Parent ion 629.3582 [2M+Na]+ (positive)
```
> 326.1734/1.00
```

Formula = C18H25NO3
Precursor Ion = C36H50N2NaO6+
Fragments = 326.1734 C18H25NNaO3+
Instrument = Bruker timsTOF Pro 2
Collision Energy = stepped 20/40/60 eV
Ccs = 246.9
